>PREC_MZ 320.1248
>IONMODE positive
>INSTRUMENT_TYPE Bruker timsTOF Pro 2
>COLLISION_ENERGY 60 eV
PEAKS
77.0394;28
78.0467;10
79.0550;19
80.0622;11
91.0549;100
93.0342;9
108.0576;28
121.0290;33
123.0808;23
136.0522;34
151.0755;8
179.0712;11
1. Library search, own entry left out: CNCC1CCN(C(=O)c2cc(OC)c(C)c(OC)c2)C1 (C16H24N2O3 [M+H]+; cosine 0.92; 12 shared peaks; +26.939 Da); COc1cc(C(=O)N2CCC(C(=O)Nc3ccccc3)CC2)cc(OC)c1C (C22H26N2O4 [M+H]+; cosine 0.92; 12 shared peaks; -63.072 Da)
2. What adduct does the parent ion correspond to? [M+H]+
3. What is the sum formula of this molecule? C15H17N3O5
4. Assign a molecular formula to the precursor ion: C15H18N3O5+
5. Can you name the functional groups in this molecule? carboxylic acid, amide, methoxy, benzene ring, pyrazole
6. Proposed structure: COc1cc(C(=O)Nc2cnn(CC(=O)O)c2)cc(OC)c1C
